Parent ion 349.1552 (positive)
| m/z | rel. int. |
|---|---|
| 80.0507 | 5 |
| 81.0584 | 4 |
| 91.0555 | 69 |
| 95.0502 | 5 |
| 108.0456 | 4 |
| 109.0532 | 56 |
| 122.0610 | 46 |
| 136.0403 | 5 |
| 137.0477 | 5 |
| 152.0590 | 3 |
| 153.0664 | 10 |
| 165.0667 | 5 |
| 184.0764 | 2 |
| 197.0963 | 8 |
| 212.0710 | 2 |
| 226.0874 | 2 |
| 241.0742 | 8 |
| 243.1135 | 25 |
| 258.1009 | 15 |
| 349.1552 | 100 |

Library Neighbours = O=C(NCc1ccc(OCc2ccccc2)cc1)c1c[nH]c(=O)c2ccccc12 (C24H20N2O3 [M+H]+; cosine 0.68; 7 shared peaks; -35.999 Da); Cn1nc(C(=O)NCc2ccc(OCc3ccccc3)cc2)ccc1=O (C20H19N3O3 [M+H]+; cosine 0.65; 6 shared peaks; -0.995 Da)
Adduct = [M+H]+
Formula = C21H20N2O3
Fragments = 258.1009 C14H14N2O3+; 243.1135 C14H15N2O2+; 122.0610 C7H8NO+; 109.0532 C6H7NO+; 91.0555 C7H7+
Diagnostic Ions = 91.0555 = benzyl/tropylium
Rdbe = 13
Smiles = Cn1ccc(C(=O)NCc2ccccc2OCc2ccccc2)cc1=O
Instrument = Bruker timsTOF Pro 2
Collision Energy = stepped 20/40/60 eV
Ccs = 181.6
